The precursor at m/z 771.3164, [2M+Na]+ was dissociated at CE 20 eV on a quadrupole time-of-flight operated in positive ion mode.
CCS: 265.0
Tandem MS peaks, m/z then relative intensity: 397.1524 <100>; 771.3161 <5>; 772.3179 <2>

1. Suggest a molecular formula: C23H22N2O3
2. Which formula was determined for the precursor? C46H44N4NaO6+
3. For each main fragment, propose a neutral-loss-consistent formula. 397.1524 C23H22N2NaO3+
